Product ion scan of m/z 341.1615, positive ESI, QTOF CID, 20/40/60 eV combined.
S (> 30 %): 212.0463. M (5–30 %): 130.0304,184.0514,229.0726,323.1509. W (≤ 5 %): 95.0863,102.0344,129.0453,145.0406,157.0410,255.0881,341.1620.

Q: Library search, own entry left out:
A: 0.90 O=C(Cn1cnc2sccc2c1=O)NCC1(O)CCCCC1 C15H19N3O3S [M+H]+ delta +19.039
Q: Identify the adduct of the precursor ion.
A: [M+H]+
Q: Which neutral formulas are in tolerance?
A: C17H28Cl2F2 (+1.8 ppm), C18H20N4O3 (+2.0 ppm), C11H25N4O6P (+9.0 ppm); 50 CHNOPSFCl formulas within 10 ppm
Q: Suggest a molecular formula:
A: C18H20N4O3
Q: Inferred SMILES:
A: CC(CC1(O)CCC1)NC(=O)c1c[nH]n2c1nc(=O)c1ccccc12
